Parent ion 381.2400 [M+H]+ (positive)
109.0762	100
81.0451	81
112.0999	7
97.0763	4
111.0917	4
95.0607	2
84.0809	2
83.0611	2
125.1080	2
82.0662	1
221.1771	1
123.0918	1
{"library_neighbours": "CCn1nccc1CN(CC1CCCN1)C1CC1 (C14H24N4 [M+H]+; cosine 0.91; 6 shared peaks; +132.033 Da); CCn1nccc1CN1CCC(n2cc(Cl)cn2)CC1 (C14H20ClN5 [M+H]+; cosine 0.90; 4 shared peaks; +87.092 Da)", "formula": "C21H28N6O", "fragments": "112.0999 C6H12N2+; 111.0917 C6H11N2+; 109.0762 C6H9N2+; 97.0763 C5H9N2+; 81.0451 C4H5N2+", "smiles": "CCn1nccc1CN1CCN(C(C)c2nc(-c3ccc(C)cc3)no2)CC1", "instrument": "Bruker timsTOF Pro 2", "collision_energy": "60 eV", "ccs": "195.8"}
